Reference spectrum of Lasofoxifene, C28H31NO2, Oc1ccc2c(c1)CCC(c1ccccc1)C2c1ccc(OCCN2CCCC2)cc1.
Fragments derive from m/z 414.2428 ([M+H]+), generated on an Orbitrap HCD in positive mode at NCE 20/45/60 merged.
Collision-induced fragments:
HIGH: 98.0962 [C6H12N+]
MID: 56.0493 [C3H6N+], 70.0649 [C4H8N+], 71.0727 [C4H9N+], 91.0540 [C7H7+], 145.0647 [C10H9O+], 223.1121 [C16H15O+], 414.2434 [C28H32NO2+]
